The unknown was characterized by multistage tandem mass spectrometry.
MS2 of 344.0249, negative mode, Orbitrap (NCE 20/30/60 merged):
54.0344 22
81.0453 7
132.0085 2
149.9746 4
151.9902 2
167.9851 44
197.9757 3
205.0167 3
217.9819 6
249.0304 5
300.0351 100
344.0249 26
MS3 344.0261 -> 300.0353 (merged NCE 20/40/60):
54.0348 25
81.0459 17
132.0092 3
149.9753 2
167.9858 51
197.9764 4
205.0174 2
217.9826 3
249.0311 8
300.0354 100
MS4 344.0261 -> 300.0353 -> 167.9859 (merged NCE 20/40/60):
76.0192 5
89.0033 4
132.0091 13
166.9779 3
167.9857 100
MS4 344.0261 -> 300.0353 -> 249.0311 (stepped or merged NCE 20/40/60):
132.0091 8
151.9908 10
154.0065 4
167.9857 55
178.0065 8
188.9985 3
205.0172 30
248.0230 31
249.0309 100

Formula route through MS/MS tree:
C13H9ClF2N3O4- -(CO2)-> C12H9ClF2N3O2- -(C5H6F2N2)-> C7H3ClNO2-
C13H9ClF2N3O4- -(CO2)-> C12H9ClF2N3O2- -(CHF2)-> C11H8ClN3O2-
Adduct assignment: [M-H]-. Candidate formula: C13H10ClF2N3O4. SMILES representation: Cn1ncc(C(=O)O)c1C(=O)Nc1ccc(OC(F)F)c(Cl)c1.
